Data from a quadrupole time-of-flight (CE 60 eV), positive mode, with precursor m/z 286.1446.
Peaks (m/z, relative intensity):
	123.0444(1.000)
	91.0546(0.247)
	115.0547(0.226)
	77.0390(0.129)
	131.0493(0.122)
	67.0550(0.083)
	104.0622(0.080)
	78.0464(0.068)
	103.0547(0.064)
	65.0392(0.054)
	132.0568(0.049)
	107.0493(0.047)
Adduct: [M+H]+
Neutral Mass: 285.1365
Precursor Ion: C17H20NO3+
Fragments: 131.0493 C9H7O+, 123.0444 C7H7O2+, 115.0547 C9H7+, 91.0546 C7H7+, 77.0390 C6H5+
Diagnostic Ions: 77.0390 = phenyl
Formula: C17H19NO3
Rdbe: 9
Groups: amide, methoxy, benzene ring, furan
Smiles: COc1ccc(C2(NC(=O)c3oc(C)cc3C)CC2)cc1
